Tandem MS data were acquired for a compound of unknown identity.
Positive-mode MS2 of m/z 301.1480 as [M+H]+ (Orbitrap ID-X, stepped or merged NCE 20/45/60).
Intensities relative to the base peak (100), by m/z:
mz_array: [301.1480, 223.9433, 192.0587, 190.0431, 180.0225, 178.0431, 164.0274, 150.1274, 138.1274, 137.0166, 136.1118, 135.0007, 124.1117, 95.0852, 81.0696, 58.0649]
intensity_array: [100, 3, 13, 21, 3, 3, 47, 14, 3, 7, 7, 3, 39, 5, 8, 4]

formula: C16H20N4S
smiles: c1cc2sc(N3CC(N4CC5CCCC5C4)C3)nc2cn1
name: 3-{octahydrocyclopenta[c]pyrrol-2-yl}-1-{[1,3]thiazolo[4,5-c]pyridin-2-yl}azetidine
